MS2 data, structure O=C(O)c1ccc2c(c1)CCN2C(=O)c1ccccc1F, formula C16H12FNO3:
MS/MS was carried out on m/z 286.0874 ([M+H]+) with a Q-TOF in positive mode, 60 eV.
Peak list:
74.015/10, 75.023/24, 95.030/100, 123.025/55
